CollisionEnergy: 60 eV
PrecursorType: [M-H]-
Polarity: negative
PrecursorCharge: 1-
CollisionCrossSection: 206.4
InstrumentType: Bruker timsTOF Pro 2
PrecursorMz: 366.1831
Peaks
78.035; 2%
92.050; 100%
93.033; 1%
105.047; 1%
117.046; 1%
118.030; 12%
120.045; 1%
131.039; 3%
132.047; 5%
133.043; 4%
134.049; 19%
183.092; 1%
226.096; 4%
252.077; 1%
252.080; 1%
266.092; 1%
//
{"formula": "C21H25N3O3", "smiles": "C1CCCOC1CCC(=O)Nc1ccc(C(=O)NCc2ccncc2)cc1"}
